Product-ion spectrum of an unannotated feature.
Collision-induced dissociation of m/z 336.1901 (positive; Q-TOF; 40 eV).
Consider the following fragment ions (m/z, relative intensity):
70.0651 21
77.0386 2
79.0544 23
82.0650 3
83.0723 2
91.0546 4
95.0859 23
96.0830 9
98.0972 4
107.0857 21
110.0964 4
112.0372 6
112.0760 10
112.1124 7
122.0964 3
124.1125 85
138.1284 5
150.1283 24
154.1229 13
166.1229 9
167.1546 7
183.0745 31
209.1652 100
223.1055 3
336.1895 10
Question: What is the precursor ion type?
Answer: [M+H]+
Question: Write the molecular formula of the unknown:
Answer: C15H24F3N3O2
Question: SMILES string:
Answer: CC(C(=O)NCC(F)(F)F)N1CCCC1C1CCCN1C(C)=O
